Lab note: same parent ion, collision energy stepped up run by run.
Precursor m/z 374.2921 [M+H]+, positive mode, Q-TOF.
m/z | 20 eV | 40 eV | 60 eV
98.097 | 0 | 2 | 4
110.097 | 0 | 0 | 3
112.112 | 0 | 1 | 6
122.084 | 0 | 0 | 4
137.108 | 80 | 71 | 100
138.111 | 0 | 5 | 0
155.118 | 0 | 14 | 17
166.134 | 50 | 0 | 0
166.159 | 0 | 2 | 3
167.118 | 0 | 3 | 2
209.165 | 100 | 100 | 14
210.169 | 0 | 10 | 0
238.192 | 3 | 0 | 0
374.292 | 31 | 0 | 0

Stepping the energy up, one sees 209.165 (C12H21N2O+) lose its lead to 137.108 (C8H13N2+).
Propose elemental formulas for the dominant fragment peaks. 209.165 C12H21N2O+; 166.134 C9H16N3+; 155.118 C8H15N2O+; 137.108 C8H13N2+. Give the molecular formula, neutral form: C21H35N5O. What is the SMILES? CC(NC(=O)N1CC(C)(C)C1c1nccn1C)C1CCCN(C2CCC2)C1. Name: N-[1-(1-cyclobutylpiperidin-3-yl)ethyl]-3,3-dimethyl-2-(1-methyl-1H-imidazol-2-yl)azetidine-1-carboxamide.
